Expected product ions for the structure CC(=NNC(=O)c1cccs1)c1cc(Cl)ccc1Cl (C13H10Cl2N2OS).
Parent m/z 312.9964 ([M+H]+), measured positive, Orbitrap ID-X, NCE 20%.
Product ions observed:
MZ: [185.9872, 312.9966, 228.9931, 110.9899, 85.0105]
height: [1000, 833, 289, 61, 42]
